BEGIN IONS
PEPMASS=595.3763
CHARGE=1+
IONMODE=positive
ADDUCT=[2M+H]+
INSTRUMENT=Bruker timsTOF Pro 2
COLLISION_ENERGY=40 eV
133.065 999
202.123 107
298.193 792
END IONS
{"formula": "C18H23N3O", "smiles": "Cc1ccc(C(=O)N2CCCC2c2c(C)n[nH]c2C)c(C)c1", "name": "4-[1-(2,4-dimethylbenzoyl)pyrrolidin-2-yl]-3,5-dimethyl-1H-pyrazole"}
